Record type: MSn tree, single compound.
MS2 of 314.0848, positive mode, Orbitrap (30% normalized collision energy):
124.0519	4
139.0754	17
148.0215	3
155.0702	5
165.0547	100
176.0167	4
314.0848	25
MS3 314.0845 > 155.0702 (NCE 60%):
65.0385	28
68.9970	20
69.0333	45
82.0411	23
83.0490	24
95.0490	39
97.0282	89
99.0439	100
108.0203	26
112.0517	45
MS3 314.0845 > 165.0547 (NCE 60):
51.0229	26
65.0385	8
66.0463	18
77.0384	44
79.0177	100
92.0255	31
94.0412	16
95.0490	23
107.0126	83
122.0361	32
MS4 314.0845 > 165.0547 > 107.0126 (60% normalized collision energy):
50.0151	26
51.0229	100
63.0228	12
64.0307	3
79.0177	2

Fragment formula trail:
C17H16NO3S+ -(C8H7NS)-> C9H9O3+ -(C3H6O)-> C6H3O2+
The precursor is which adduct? [M+H]+. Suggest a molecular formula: C17H15NO3S. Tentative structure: COc1cc(OC)cc(C(=O)Nc2ccc3sccc3c2)c1. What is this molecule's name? N-(1-benzothiophen-5-yl)-3,5-dimethoxybenzamide.
